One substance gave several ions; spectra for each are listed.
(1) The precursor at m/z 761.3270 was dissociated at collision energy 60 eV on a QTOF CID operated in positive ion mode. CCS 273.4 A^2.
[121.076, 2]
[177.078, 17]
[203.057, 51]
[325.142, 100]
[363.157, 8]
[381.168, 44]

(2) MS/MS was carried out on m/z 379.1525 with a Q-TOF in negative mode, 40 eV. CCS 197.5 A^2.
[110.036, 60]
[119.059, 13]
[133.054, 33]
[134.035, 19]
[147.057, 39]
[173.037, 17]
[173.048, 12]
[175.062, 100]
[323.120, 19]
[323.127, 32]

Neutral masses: 380.1599 from 761.3270 as [2M+H]+, 380.1598 from 379.1525 as [M-H]-.
{"formula": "C19H20N6O3", "fragments": "from the [2M+H]+ precursor, 381.168 C19H21N6O3+, 363.157 C19H19N6O2+, 325.142 C16H17N6O2+, 203.057 C9H7N4O2+, 177.078 C8H9N4O+", "smiles": "CCC(=O)Nc1ccc(NC(=O)c2cnn(-c3ccc(=O)[nH]n3)c2C)cc1C"}
